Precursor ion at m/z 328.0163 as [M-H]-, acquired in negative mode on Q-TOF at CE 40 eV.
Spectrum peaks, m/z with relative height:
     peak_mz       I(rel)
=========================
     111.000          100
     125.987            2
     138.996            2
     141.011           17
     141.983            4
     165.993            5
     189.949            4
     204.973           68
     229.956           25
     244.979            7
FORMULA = C12H12ClN3O4S
SMILES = COc1ccc(S(=O)(=O)Nc2noc(C3CC3)n2)cc1Cl
